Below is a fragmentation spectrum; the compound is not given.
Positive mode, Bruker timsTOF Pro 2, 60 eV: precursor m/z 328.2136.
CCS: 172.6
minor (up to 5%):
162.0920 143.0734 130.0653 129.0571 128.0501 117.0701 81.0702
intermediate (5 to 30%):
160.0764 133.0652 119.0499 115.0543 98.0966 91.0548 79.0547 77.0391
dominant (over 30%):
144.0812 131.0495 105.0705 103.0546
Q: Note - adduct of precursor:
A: [M+H]+
Q: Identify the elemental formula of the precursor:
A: C18H26N5O+
Q: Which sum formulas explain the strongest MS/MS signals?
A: 144.0812 C10H10N+, 131.0495 C9H7O+, 115.0543 C9H7+, 105.0705 C8H9+, 103.0546 C8H7+, 91.0548 C7H7+, 79.0547 C6H7+, 77.0391 C6H5+
Q: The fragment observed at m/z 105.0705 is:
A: C8H9+
Q: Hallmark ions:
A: 91.0548 = benzyl/tropylium; 77.0391 = phenyl
Q: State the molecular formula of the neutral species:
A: C18H25N5O
Q: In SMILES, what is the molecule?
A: CNCCc1ccccc1C(=O)N1CCCC(Cn2cncn2)C1
Q: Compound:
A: methyl[2-(2-{3-[(1H-1,2,4-triazol-1-yl)methyl]piperidine-1-carbonyl}phenyl)ethyl]amine
